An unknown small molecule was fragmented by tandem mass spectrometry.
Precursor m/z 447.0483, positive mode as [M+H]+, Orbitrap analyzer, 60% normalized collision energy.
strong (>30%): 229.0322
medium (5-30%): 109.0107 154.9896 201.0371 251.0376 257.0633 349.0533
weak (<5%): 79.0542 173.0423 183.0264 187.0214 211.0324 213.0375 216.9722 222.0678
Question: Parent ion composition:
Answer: C22H20ClO4S2+
Question: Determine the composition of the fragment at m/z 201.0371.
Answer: C12H9OS+
Question: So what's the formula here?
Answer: C22H19ClO4S2
Question: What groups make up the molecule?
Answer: ketone; thioether; benzene ring; aryl chloride
Question: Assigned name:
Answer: Benzobicyclon
Question: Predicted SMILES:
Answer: CS(=O)(=O)c1ccc(C(=O)C2=C(Sc3ccccc3)C3CCC(C3)C2=O)c(Cl)c1
